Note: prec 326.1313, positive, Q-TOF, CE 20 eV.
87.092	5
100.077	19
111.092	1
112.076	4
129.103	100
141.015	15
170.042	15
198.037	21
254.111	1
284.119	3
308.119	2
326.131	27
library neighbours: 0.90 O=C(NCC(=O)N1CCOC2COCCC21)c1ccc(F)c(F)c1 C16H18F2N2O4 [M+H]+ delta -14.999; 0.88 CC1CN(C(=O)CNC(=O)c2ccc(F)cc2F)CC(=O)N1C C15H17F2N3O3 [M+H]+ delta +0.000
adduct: [M+H]+
candidate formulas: C15H17F2N3O3 (+0.7 ppm), C12H22Cl2FN5 (+1.2 ppm), C17H21ClFNO2 (-1.4 ppm), C20H20ClNO (+2.1 ppm), C14H25Cl2NO3 (+8.8 ppm); 46 CHNOPSFCl formulas within 10 ppm
formula: C15H17F2N3O3
smiles: CN1CCN(C(=O)CNC(=O)c2ccc(F)c(F)c2)CCC1=O
